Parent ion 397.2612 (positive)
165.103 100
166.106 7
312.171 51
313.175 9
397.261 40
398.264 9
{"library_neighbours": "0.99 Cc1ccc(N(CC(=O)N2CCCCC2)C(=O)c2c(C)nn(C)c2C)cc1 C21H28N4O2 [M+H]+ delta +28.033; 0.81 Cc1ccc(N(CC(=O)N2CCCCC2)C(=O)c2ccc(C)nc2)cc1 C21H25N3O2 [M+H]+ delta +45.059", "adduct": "[M+H]+", "formula": "C23H32N4O2", "rdbe": "10", "groups": "amide; benzene ring; piperidine; pyrazole", "smiles": "Cc1cccc(N(CC(=O)N2CCCCC2)C(=O)c2cn(C)nc2C(C)(C)C)c1", "name": "3-tert-butyl-1-methyl-N-(3-methylphenyl)-N-[2-oxo-2-(piperidin-1-yl)ethyl]-1H-pyrazole-4-carboxamide", "instrument": "Bruker timsTOF Pro 2", "collision_energy": "20 eV"}
